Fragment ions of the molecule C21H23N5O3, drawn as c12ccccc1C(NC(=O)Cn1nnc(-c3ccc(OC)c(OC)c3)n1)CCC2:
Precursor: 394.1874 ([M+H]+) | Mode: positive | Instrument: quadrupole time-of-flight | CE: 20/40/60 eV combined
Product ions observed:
mz,intensity,formula
394.1877,49,C21H24N5O3+
164.0713,10,
143.0863,11,
131.0861,100,C10H11+
129.0701,7,C10H9+
128.0624,7,C10H8+
116.0622,4,C9H8+
91.0545,17,C7H7+
Collision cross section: 208.5
